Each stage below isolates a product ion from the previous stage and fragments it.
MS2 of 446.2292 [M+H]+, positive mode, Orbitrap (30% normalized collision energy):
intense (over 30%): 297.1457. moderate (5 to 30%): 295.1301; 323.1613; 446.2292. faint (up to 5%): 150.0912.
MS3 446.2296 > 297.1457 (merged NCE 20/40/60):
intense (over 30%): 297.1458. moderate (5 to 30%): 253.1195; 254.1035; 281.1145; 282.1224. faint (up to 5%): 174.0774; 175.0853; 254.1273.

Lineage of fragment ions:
C24H28N7O2+ -(C9H11NO)-> C15H17N6O+
- Write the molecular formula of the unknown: C24H27N7O2
- Inferred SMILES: c12nc(N3CCN(c4ccccc4OC)CC3)nc(Nc3cccc(OC)c3)c1cnn2C
